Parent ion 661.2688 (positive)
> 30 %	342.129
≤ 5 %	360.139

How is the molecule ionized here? [2M+Na]+
Uncharged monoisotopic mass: 319.1395
What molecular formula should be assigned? C15H20F3NO3
What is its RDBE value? 5
Instrument: Bruker timsTOF Pro 2
Collision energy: 20/40/60 eV combined
Collision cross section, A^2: 255.2
